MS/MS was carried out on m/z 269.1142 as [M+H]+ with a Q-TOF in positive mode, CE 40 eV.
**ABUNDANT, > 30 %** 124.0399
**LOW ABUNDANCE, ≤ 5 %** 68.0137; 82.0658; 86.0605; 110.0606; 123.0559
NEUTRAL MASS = 268.1059
FORMULA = C12H16N2O5
RDBE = 6
GROUPS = carboxylic acid; amide; morpholine
SMILES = C(=O)(O)CC1CN(C(=O)c2ncoc2CC)CCO1
